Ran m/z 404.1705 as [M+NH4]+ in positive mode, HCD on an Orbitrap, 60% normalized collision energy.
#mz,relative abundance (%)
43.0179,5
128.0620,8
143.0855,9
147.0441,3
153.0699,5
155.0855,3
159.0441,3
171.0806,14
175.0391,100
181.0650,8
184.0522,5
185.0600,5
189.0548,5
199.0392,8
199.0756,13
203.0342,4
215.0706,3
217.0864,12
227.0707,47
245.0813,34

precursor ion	C21H26NO7+
formula	C21H22O7
rdbe	11
name	Pteryxin
smiles	CC=C(C)C(=O)OC1c2c(ccc3ccc(=O)oc23)OC(C)(C)C1OC(C)=O
reported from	Peucedanum japonicum, Seseli gummiferum, Seseli cuneifolium and others
